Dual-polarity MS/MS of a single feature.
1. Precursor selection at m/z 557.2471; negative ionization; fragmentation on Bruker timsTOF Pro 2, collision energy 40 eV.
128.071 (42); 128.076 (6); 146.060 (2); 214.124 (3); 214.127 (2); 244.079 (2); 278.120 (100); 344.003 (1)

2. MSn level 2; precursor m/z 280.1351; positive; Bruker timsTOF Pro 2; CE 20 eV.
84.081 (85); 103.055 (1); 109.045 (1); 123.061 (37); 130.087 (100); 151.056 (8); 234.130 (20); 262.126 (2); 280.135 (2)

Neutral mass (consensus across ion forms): 279.1272 from 557.2471 as [2M-H]-; 279.1278 from 280.1351 as [M+H]+
Predicted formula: C15H18FNO3. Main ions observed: from the [2M-H]- precursor, 278.120 C15H17FNO3-; 214.124 C14H16NO-; 128.071 C6H10NO2-. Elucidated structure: O=C(CCc1ccccc1F)NC1(C(=O)O)CCCC1. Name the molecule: 1-[3-(2-fluorophenyl)propanamido]cyclopentane-1-carboxylic acid.
